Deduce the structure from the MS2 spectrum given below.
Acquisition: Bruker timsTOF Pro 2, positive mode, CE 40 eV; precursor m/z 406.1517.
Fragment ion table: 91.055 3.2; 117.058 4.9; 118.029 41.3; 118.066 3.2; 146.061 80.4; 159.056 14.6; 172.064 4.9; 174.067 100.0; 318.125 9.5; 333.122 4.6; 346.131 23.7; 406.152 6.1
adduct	[M+H]+
neutral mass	405.1437
precursor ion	C21H20N5O4+
fragments	346.131 C19H16N5O2+, 174.067 C9H8N3O+, 159.056 C9H7N2O+, 146.061 C9H8NO+, 117.058 C8H7N+
formula	C21H19N5O4
rdbe	15
groups	ester; amide; methoxy; benzene ring; pyridine
smiles	CCn1nnc2cc(C(=O)Nc3ccc(OCC(=O)OC)c4ncccc34)ccc21
